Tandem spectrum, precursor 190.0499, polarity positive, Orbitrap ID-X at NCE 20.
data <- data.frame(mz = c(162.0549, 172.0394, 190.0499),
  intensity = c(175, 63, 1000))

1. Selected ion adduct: [M+H]+
2. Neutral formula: C10H7NO3
3. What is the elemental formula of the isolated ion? C10H8NO3+
4. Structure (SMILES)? O=C(O)c1ncc2ccccc2c1O
5. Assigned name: 4-hydroxyisoquinoline-3-carboxylic acid
